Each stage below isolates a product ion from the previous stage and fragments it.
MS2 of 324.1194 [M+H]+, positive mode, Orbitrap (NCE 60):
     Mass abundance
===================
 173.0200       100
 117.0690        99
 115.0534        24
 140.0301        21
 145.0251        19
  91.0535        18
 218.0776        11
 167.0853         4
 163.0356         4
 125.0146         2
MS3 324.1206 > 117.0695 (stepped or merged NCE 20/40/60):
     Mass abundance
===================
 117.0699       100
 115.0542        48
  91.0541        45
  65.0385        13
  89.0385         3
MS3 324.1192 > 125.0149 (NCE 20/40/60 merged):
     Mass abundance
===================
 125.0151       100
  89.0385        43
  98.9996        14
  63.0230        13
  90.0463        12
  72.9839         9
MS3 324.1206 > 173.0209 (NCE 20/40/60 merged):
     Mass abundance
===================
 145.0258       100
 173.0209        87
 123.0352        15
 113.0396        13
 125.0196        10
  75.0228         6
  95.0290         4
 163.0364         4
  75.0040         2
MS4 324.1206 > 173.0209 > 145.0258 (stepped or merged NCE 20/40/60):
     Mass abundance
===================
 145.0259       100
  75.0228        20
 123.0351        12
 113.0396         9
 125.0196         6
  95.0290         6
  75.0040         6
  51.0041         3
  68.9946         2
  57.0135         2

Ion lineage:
C17H17F3NO2+ -(C8H8F3NO2)-> C9H9+
C17H17F3NO2+ -(C9H13NO)-> C8H4F3O+ -(CO)-> C7H4F3+
FORMULA	C17H16F3NO2
NAME	N-(2-hydroxy-3-phenylpropyl)-3-(trifluoromethyl)benzamide
SMILES	O=C(NCC(O)Cc1ccccc1)c1cccc(C(F)(F)F)c1
